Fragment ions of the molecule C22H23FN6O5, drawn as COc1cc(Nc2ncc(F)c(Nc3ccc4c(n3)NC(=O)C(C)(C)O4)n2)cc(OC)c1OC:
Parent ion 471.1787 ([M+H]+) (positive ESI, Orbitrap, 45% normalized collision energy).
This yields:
strong (>30%): 263.094 421.127 441.134 451.174 471.180
medium (5-30%): 69.033 219.088 362.113 367.130 378.108 395.128 405.132
